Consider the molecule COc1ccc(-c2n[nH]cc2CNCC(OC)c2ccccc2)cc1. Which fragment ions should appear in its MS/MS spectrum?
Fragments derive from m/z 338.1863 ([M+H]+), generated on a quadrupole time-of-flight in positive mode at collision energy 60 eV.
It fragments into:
major [>30%]: [103.054 / 117.058 / 133.065 / 144.069 / 145.053 / 160.076 / 172.064 / 187.087]
